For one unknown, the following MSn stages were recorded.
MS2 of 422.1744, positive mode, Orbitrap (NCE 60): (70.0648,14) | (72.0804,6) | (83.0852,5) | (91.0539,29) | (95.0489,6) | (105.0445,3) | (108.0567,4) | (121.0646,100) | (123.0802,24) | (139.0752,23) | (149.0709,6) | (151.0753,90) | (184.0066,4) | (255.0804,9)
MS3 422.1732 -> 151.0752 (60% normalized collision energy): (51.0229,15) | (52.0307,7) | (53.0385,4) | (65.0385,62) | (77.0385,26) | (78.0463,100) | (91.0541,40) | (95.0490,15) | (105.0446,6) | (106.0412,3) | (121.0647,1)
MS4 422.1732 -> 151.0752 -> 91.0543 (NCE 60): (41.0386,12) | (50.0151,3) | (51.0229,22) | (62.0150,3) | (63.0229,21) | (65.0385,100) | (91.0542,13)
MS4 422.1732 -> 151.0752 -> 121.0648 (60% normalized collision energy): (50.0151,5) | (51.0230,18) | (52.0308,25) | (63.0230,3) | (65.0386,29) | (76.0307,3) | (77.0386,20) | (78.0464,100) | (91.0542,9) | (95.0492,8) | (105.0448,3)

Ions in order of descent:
C20H28N3O5S+ -(C11H17N3O3S)-> C9H11O2+ -(C2H4O2)-> C7H7+
C20H28N3O5S+ -(C11H17N3O3S)-> C9H11O2+ -(CH2O)-> C8H9O+
Question: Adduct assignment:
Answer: [M+H]+
Question: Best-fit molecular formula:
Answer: C20H27N3O5S
Question: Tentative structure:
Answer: c1cc(OC)c(CNC(=O)c2[nH]c(C)c(S(=O)(=O)N3CCCC3)c2C)cc1OC
Question: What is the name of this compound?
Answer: N-[(2,5-DIMETHOXYPHENYL)METHYL]-3,5-DIMETHYL-4-(PYRROLIDINE-1-SULFONYL)-1H-PYRROLE-2-CARBOXAMIDE
